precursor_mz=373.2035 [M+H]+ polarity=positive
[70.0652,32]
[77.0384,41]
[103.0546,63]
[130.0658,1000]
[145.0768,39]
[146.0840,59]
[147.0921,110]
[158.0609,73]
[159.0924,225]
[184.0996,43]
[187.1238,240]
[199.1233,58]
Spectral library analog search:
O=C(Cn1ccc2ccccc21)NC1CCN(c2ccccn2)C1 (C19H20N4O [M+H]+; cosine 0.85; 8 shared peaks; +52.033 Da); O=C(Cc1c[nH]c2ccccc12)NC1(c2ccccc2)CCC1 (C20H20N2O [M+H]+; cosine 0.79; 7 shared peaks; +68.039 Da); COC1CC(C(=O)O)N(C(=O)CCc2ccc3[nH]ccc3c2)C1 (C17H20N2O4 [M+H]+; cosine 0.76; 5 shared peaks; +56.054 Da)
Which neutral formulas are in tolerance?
C17H26F2N4O3 (-2.9 ppm), C23H24N4O (+3.3 ppm), C14H27F3N4O4 (-6.0 ppm); 61 CHNOPSFCl formulas within 10 ppm
Chemical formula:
C23H24N4O
Give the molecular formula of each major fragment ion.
187.1238 C12H15N2+, 159.0924 C10H11N2+, 158.0609 C10H8NO+, 147.0921 C9H11N2+, 130.0658 C9H8N+
The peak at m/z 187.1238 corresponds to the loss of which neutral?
C11H10N2O
Key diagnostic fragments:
130.0658 = indolylmethyl (quinolinium); 77.0384 = phenyl
What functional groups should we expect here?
amide; benzene ring; indole; piperidine; imidazole
Annotation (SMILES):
N1(C(=O)Cc2c[nH]c3ccccc23)CCCC(c2nc3cc(C)ccc3[nH]2)C1
Instrument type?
Bruker timsTOF Pro 2
CE:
60 eV
CCS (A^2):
184.4
